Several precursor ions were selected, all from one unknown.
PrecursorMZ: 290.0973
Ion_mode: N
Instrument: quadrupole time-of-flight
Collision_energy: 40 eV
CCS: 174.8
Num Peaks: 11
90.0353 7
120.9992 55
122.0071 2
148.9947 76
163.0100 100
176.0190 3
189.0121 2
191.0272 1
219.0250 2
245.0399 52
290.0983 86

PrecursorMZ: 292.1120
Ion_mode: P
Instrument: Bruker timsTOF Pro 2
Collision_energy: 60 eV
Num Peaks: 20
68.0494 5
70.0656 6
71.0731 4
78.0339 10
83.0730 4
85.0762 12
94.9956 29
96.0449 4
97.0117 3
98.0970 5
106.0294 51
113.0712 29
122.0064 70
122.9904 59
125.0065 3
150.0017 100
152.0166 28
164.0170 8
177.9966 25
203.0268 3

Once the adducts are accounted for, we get 291.1046 from 290.0973 as [M-H]-; 291.1047 from 292.1120 as [M+H]+.
{"formula": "C14H17N3O2S", "fragments": "from the [M-H]- precursor, 245.0399 C12H9N2O2S-, 163.0100 C8H5NOS-, 148.9947 C7H3NOS-, 120.9992 C6H3NS-", "name": "2-[3-(dimethylamino)pyrrolidine-1-carbonyl]-1,3-benzothiazol-6-ol", "smiles": "CN(C)C1CCN(C(=O)c2nc3ccc(O)cc3s2)C1"}
